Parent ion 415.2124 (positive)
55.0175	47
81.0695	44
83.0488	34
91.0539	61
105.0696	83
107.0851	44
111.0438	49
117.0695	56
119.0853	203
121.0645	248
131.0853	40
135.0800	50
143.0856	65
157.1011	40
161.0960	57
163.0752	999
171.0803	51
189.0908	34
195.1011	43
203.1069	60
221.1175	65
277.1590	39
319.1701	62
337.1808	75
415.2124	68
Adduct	[M+H]+
Neutral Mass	414.2042
Candidate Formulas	C24H30O6 (+2.1 ppm), C19H32Cl2N6 (-3.4 ppm), C17H33ClF2N4OS (+4.7 ppm); 51 CHNOPSFCl formulas within 5 ppm
Formula	C24H30O6
Precursor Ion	C24H31O6+
Class	Lipids and lipid-like molecules > Steroids and steroid derivatives > Steroid lactones
Groups	ester; lactone; ketone; methoxy; epoxide; steroid-type tetracycle
Name	Eplerenone
Smiles	COC(=O)C1CC2=CC(=O)CCC2(C)C23OC2CC2(C)C(CCC24CCC(=O)O4)C13
Instrument	Orbitrap ID-X
Collision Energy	merged NCE 20/30/60
